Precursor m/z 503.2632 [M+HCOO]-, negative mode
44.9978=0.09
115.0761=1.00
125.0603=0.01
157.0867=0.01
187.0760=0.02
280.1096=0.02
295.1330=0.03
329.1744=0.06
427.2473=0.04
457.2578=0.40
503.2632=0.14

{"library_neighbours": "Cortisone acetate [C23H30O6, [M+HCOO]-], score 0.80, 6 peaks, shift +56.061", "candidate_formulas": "C18H37F3N6O2S (-0.2 ppm), C21H43ClO8 (+0.8 ppm), C24H30N10 (-1.1 ppm), C27H38O6 (-4.0 ppm); 56 CHNOPSFCl formulas within 5 ppm", "formula": "C27H38O6", "fragments": "457.2578 C27H37O6-; 427.2473 C26H35O5-; 329.1744 C20H25O4-; 115.0761 C6H11O2-; 44.9978 CHO2-", "class": "Pregnane steroids", "smiles": "CC(C)(C)CC(=O)OCC(=O)C1(O)CCC2C3CCC4=CC(=O)C=CC4(C)C3C(O)CC21C", "name": "prednisolone tebutate", "instrument": "Orbitrap ID-X", "collision_energy": "stepped or merged NCE 15/20/60"}
